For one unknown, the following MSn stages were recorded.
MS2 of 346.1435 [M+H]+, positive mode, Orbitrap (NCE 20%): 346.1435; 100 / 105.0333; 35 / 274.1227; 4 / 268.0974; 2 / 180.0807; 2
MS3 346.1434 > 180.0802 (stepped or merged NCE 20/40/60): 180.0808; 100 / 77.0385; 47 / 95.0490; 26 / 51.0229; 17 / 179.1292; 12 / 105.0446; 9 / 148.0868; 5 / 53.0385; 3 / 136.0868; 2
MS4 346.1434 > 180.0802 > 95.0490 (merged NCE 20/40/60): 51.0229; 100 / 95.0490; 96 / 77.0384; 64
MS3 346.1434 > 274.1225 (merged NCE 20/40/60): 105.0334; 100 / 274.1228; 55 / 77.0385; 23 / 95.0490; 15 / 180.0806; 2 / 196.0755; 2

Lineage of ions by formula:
C22H20NO3+ -(C9H10O3)-> C13H10N+
C22H20NO3+ -(C3H4O2)-> C19H16NO+
1. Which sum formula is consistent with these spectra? C22H19NO3
2. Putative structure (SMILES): CCOC(=O)c1ccc(N(C(=O)c2ccccc2)c2ccccc2)cc1
3. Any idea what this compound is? ethyl 4-(benzoylanilino)benzoate
